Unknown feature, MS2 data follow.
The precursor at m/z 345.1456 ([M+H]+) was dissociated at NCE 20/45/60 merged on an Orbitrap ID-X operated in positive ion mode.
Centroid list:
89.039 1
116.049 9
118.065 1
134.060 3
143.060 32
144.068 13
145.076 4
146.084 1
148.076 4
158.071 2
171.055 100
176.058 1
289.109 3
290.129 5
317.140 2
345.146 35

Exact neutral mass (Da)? 344.1386. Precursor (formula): C19H17N6O+. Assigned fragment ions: 171.055 C10H7N2O+, 145.076 C9H9N2+, 144.068 C9H8N2+, 143.060 C9H7N2+. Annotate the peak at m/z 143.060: C9H7N2+. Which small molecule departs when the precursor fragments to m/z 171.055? C9H10N4. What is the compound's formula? C19H16N6O. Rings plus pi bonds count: 15. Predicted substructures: amide; benzene ring; imidazole. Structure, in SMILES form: Cc1nc(-c2cccc(NC(=O)c3ccc(-n4ccnc4)cc3)c2)n[nH]1.
